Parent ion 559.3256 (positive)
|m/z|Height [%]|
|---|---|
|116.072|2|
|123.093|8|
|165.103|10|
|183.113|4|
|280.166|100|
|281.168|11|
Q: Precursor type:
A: [2M+H]+
Q: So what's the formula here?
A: C14H21N3O3
Q: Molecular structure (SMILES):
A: C1(N(CC(=O)O)C(=O)CCc2c(C)nn(C)c2C)CC1
Q: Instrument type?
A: Bruker timsTOF Pro 2
Q: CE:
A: 40 eV
Q: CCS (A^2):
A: 221.2
